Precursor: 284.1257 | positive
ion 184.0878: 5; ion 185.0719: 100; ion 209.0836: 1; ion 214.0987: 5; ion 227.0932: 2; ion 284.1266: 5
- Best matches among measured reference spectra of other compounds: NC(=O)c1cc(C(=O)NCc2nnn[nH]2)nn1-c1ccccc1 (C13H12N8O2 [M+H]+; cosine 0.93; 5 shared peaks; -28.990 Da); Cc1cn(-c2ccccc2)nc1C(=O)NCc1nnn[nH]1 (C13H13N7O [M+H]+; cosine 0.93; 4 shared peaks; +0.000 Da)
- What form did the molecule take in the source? [M+H]+
- Formulas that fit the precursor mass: C11H22ClNO5 (-0.8 ppm), C13H13N7O (+0.9 ppm), C11H23FNO2PS (+4.6 ppm), C8H19FN5O3P (-8.9 ppm); 26 CHNOPSFCl formulas within 10 ppm
- What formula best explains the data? C13H13N7O
- Which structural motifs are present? amide, benzene ring, pyrazole
- Which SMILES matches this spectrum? Cc1cc(C(=O)NCc2nnn[nH]2)nn1-c1ccccc1
- Instrument: Bruker timsTOF Pro 2
- Energy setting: 20 eV
- CCS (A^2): 170.0
